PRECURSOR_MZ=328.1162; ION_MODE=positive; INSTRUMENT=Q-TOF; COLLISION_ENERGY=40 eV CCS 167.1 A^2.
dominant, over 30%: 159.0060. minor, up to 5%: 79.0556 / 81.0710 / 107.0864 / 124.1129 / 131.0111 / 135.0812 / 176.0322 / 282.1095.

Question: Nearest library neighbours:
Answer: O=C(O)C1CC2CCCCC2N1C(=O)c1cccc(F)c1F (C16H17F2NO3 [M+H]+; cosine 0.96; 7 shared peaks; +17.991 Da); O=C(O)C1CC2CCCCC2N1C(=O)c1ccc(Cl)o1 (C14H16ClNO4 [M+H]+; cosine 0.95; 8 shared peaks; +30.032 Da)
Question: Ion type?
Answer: [M+H]+
Question: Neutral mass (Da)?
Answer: 327.1082
Question: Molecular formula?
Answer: C16H16F3NO3
Question: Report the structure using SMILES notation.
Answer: O=C(O)C1CC2CCCCC2N1C(=O)c1ccc(F)c(F)c1F
